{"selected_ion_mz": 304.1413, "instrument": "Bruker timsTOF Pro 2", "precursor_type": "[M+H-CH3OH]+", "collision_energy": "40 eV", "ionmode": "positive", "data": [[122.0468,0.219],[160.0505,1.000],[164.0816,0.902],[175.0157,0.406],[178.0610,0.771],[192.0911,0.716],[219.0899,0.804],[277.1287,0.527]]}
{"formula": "C15H21N5O4", "fragments": "277.1287 C13H17N4O3+, 178.0610 C8H8N3O2+, 175.0157 C8H3N2O3+, 164.0816 C8H10N3O+, 160.0505 C8H6N3O+", "rdbe": "8", "smiles": "COCc1nn(C)cc1C(=O)NC1COCC1Oc1cnn(C)c1"}
